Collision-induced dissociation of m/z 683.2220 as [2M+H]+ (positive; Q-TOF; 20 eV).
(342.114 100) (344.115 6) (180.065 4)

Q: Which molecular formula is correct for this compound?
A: C15H15N7OS
Q: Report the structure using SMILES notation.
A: CCc1cc2c(NCCc3nnc4c(=O)[nH]ccn34)ncnc2s1
Q: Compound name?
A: 3-[2-({6-ethylthieno[2,3-d]pyrimidin-4-yl}amino)ethyl]-7H,8H-[1,2,4]triazolo[4,3-a]pyrazin-8-one
